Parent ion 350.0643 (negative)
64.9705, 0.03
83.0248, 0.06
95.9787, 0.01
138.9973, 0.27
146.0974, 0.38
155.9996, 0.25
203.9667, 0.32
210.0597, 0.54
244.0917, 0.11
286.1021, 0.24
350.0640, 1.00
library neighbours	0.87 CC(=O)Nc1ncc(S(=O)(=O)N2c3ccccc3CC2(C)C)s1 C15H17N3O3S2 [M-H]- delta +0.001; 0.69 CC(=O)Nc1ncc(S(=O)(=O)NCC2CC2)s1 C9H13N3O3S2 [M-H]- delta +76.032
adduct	[M-H]-
candidate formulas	C15H17N3O3S2 (+1.3 ppm), C15H11F6NO2 (+6.2 ppm), C10H15F2N7OS2 (-9.1 ppm), C17H13ClF3N3 (-9.8 ppm); 108 CHNOPSFCl formulas within 10 ppm
formula	C15H17N3O3S2
fragments	210.0597 C10H12NO2S-, 203.9667 C5H4N2O3S2-, 146.0974 C10H12N-
smiles	CC(=O)Nc1ncc(S(=O)(=O)N2CCc3cc(C)c(C)cc32)s1
instrument	Bruker timsTOF Pro 2
collision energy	20 eV
ccs	178.7
